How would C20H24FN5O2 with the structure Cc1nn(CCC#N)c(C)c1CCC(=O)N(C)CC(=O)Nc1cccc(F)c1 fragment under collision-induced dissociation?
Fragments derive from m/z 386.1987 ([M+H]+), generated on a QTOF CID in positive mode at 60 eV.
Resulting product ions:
# +++ 30-100%
109.0764 [C6H9N2+] 121.0763 [C7H9N2+] 122.0842 162.1029 [C9H12N3+]
# ++ 5-30%
94.0652 [C6H8N+] 97.0760 [C5H9N2+] 151.0865 [C8H11N2O+]
# + 0-5%
81.0571
CCS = 182.3
